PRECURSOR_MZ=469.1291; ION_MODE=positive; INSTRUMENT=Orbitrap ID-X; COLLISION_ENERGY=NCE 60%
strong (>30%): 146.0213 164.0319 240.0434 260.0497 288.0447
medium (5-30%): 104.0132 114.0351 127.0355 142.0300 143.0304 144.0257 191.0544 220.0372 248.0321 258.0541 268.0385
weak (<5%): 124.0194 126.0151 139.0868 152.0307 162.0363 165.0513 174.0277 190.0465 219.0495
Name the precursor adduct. [M+H]+. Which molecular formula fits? C21H17F5N4O3. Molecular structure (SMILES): C1CCN(C)c2cc(OCc3cc(F)c(Oc4ccc(C(F)(F)F)nc4)c(F)c3)nc(=O)n21. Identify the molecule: Lp-PLA2-IN-1.
